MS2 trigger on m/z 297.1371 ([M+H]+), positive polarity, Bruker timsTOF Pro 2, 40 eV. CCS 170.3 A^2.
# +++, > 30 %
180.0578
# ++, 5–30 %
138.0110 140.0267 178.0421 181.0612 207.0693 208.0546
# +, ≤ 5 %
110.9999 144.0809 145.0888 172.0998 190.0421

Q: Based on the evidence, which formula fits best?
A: C15H21ClN2O2
Q: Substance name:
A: 1-(2-chlorophenyl)-N-(1-hydroxy-2-methylpropan-2-yl)pyrrolidine-3-carboxamide
Q: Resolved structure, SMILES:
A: C1(C(=O)NC(C)(C)CO)CCN(c2ccccc2Cl)C1
